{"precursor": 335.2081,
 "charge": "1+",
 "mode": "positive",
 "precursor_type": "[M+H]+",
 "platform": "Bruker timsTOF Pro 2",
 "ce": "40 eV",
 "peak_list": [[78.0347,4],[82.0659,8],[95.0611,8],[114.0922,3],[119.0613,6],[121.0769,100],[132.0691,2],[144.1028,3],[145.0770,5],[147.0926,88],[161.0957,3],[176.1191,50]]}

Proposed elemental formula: C17H26N4O3
Structural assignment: COC1CC(CO)N(C(=O)CN2CCN(c3ccccn3)CC2)C1
Putative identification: 1-[(2S,4R)-2-(hydroxymethyl)-4-methoxypyrrolidin-1-yl]-2-[4-(pyridin-2-yl)piperazin-1-yl]ethan-1-one
